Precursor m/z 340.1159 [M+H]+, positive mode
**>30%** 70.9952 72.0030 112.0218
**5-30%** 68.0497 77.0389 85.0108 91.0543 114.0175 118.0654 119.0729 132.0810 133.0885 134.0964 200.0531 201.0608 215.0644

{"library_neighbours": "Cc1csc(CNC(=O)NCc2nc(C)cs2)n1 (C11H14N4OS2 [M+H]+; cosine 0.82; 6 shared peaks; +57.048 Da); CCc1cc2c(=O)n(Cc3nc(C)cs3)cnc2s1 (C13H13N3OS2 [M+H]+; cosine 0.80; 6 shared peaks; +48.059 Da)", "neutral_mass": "339.1075", "formula": "C15H21N3O2S2", "fragments": "133.0885 C9H11N+, 119.0729 C8H9N+, 118.0654 C8H8N+, 112.0218 C5H6NS+, 91.0543 C7H7+", "diagnostic_ions": "77.0389 = phenyl", "smiles": "Cc1csc(CN(C)S(=O)(=O)c2ccc(C)c(N(C)C)c2)n1", "instrument": "Bruker timsTOF Pro 2", "collision_energy": "60 eV", "ccs": "181.3"}
